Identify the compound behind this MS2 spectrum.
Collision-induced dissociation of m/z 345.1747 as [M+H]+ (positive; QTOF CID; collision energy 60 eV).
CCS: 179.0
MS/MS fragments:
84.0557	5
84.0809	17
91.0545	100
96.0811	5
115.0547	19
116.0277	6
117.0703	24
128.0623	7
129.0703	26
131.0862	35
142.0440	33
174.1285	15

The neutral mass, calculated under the [M+H]+ assumption, is 345.1747 - 1.0073 = 344.1674 Da.
10 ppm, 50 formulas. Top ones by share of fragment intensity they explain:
C18H24N4OS +1.0 ppm, 100%
C15H25FN4O2S -2.3 ppm, 100%
C16H26FN2O3P +2.7 ppm, 98%
C15H22F2N4O3 +4.1 ppm, 100%
C11H21FN10S +5.5 ppm, 100%
C18H24N4OS or C15H22F2N4O3? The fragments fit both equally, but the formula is C18H24N4OS (+1.0 ppm, RDBE 9).
Explaining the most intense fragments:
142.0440 C5H8N3S+, loss of C13H17NO
131.0862 C10H11+, loss of C8H14N4OS
129.0703 C10H9+, loss of C8H16N4OS
117.0703 C9H9+, loss of C9H16N4OS
115.0547 C9H7+, loss of C9H18N4OS
91.0545 C7H7+, loss of C11H18N4OS; benzyl/tropylium
84.0809 C5H10N+, loss of C13H15N3OS; tetrahydropyridinium (piperidine type)
Fragment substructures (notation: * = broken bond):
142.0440 *C(C)Sc1nncn1C
131.0862 *CCC(*)Cc1ccccc1
129.0703 *CCC(*)Cc1ccccc1
117.0703 *CC(*)Cc1ccccc1
We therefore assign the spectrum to CC(Sc1nncn1C)C(=O)N1CCCCC1Cc1ccccc1, a compound of formula C18H24N4OS.
